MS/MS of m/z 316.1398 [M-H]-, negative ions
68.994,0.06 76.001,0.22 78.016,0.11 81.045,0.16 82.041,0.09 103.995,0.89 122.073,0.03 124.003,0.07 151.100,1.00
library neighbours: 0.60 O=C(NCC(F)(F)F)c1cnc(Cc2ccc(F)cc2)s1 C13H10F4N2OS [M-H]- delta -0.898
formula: C13H18F3N5O
fragments: 103.995 C3F2NO-, 82.041 C3H4N3-, 81.045 C4H5N2-, 78.016 C2H2F2N-, 76.001 C2F2N-
groups: urea; piperidine; trifluoromethyl
smiles: FC(F)(F)CNC(=O)N1CCCC(c2nncn2C2CC2)C1
instrument: Bruker timsTOF Pro 2
collision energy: 40 eV
ccs: 165.7
